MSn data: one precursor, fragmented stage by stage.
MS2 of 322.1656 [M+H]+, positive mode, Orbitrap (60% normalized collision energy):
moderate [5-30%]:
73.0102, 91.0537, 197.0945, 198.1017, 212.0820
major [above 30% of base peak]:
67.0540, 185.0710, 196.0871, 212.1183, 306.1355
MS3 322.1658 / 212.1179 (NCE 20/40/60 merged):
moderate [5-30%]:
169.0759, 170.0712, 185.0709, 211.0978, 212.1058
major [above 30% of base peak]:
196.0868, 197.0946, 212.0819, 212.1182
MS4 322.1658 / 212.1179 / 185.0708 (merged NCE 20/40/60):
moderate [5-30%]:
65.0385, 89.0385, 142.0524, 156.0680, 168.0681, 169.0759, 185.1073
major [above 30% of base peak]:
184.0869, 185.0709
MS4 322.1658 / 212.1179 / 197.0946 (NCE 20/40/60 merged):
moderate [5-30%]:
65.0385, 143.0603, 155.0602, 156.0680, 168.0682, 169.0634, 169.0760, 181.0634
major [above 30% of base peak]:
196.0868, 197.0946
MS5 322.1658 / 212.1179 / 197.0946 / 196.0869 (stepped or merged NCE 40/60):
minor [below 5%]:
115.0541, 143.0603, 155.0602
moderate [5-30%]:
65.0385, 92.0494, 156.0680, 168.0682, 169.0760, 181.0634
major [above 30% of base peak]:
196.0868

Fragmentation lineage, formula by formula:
C18H20N5O+, minus C5H6N2O gives C13H14N3+, minus CH3 gives C12H11N3+, minus H gives C12H10N3+
formula: C18H19N5O
smiles: c1cc(Oc2ccc(Nc3cc(C(C)C)ncn3)cc2)nnc1C
